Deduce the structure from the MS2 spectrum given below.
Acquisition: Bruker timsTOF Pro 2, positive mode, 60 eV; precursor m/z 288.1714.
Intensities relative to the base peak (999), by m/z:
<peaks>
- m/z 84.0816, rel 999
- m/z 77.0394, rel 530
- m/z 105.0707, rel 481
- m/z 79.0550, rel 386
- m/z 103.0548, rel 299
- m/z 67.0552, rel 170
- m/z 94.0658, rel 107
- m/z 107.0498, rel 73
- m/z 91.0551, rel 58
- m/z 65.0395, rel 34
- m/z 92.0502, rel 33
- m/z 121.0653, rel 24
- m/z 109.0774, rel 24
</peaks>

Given [M+H]+, one obtains M = 288.1714 - 1.0073 = 287.1641 Da.
Candidates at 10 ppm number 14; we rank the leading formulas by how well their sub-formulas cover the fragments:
C9H21N9S +0.2 ppm, 100%
C16H21N3O2 +2.6 ppm, 100%
C9H18FN9O +8.0 ppm, 100%
C11H22ClN7 +5.6 ppm, 91%
Fragment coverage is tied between C16H21N3O2 and C9H21N9S; the assignment is C16H21N3O2 (+2.6 ppm, RDBE 8).
Reading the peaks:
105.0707 C8H9+, loss of C8H13N3O2
103.0548 C8H7+, loss of C8H15N3O2
84.0816 C5H10N+, loss of C11H12N2O2
79.0550 C6H7+, loss of C10H15N3O2
77.0394 C6H5+, loss of C10H17N3O2; phenyl
Observed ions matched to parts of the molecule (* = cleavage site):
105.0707 *c1cc(C)ccc1C
103.0548 *c1cc(C)ccc1C
84.0816 *C1(N)CCCC1
With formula C16H21N3O2, the structure that explains the spectrum is Cc1ccc(C)c(OCc2nc(C3(N)CCCC3)no2)c1.
